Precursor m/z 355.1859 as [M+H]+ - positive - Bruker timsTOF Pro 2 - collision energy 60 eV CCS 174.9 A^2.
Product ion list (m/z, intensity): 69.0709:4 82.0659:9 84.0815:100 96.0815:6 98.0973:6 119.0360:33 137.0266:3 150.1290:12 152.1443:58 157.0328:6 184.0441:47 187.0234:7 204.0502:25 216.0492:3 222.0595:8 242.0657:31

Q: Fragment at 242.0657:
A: C9H7F3N5+
Q: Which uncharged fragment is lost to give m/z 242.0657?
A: C7H15N
Q: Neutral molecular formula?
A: C16H21F3N6
Q: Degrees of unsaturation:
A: 8
Q: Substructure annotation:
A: tertiary amine; aniline nitrogen; piperidine; imidazole; pyrimidine; trifluoromethyl
Q: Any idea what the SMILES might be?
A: FC(F)(F)c1nc(NC2CCN(C3CCCC3)CC2)c2nc[nH]c2n1
Q: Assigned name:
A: N-(1-cyclopentylpiperidin-4-yl)-2-(trifluoromethyl)-9H-purin-6-amine
